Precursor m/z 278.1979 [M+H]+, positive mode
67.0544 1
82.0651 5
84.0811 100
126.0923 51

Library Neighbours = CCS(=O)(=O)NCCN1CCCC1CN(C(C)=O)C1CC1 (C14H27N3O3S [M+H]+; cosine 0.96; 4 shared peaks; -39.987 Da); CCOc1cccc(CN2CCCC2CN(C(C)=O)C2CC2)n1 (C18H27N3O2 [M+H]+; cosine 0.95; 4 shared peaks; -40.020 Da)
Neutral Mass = 277.1903
Formula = C14H23N5O
Fragments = 126.0923 C7H12NO+, 84.0811 C5H10N+, 82.0651 C5H8N+
Smiles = CC(=O)N(CC1CCCN1Cc1ncnn1C)C1CC1
Instrument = Bruker timsTOF Pro 2
Collision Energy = 60 eV
Ccs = 159.7
